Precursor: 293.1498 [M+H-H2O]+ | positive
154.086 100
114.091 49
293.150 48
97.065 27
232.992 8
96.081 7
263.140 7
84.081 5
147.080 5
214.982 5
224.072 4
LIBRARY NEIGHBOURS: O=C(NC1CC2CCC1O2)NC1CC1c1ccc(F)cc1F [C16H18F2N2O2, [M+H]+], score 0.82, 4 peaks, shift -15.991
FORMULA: C15H22N2O5
PRECURSOR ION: C15H21N2O4+
NEUTRAL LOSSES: CH2O (formaldehyde) to 263.140
SMILES: N(CC1(O)CCOCC1)C(=O)Nc1ccc(OC)cc1OC
INSTRUMENT: Orbitrap ID-X
COLLISION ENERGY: 20% (normalized)
